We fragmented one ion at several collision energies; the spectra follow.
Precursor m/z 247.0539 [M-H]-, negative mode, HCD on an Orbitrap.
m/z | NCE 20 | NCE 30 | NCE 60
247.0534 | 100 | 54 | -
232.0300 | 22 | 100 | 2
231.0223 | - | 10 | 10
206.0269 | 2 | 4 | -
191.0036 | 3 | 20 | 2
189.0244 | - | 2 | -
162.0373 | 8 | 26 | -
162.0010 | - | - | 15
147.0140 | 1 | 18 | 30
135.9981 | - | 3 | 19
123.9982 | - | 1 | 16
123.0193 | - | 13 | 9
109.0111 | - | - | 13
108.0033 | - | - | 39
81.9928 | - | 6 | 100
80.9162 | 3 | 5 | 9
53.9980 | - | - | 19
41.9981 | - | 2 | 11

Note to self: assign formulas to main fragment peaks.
232.0300 C11H8N2O2S-, 231.0223 C11H7N2O2S-, 135.9981 C7H4OS-, 123.0193 C5H3N2O2-, 109.0111 C6H5S-, 108.0033 C6H4S-, 41.9981 CNO-
Deduce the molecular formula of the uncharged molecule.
C12H12N2O2S
What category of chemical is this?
Organic oxygen compounds > Organooxygen compounds > Carbonyl compounds
Deduced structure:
c1cc(C(=O)c2[nH]c(=O)[nH]c2C)ccc1SC
Name:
Enoximone
